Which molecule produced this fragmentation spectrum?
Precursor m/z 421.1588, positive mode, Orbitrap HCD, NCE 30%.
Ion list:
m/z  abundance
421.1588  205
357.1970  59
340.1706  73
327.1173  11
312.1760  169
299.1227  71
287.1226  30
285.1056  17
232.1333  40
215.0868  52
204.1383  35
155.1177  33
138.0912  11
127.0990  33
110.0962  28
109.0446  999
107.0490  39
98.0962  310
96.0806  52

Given [M+H]+, one obtains M = 421.1588 - 1.0073 = 420.1515 Da.
The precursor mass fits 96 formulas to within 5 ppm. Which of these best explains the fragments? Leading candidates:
C11H23F3N8O4S 0.0 ppm, 88%
C21H25FN2O4S -0.9 ppm, 99%
C12H27F2N6O4PS -1.2 ppm, 99%
C18H23F3N2O6 +1.7 ppm, 89%
C10H21F4N10O2P -1.8 ppm, 96%
Result: C21H25FN2O4S (-0.9 ppm, RDBE 10). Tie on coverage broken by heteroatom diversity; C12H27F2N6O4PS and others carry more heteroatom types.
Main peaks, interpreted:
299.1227 C14H20FN2O2S+, loss of C7H6O2
232.1333 C14H18NO2+, loss of C7H8FNO2S
204.1383 C13H18NO+, loss of C8H8FNO3S
155.1177 C8H15N2O+, loss of C13H11FO3S
127.0990 C7H13NO+, loss of C14H13FNO3S
109.0446 C7H6F+, loss of C14H20N2O4S; fluorobenzyl
107.0490 C7H7O+, loss of C14H19FN2O3S
98.0962 C6H12N+, loss of C15H14FNO4S
96.0806 C6H10N+, loss of C15H16FNO4S
Putative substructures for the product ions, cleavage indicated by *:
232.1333 *CC1CCN(C(=O)COc2ccccc2)CC1
155.1177 *CC(=O)N1CCC(CN*)CC1
109.0446 *Cc1cccc(F)c1
107.0490 *COc1ccccc1
Note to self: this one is O=C(COc1ccccc1)N1CCC(CNS(=O)(=O)Cc2cccc(F)c2)CC1, C21H25FN2O4S.
